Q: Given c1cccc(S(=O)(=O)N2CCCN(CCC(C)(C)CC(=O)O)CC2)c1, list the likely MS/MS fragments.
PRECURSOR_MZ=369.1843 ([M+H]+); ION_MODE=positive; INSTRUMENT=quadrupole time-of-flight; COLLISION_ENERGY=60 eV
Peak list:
strong (>30%): 83.0858 99.0921 77.0389 87.0810 113.1078 141.0011 129.0919 84.0814 112.1125 70.0656 82.0658 111.0802
